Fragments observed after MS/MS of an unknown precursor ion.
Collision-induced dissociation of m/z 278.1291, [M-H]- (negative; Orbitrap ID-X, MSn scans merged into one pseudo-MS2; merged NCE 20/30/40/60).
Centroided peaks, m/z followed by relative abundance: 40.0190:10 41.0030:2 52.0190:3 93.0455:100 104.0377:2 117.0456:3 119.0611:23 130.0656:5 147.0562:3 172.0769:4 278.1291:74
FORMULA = C17H17N3O
RDBE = 11
GROUPS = ketone, benzene ring, indole, imidazole
SMILES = Cn1cc(C(=O)C2CCc3nc[nH]c3C2)c2ccccc21
NAME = Ramosetron
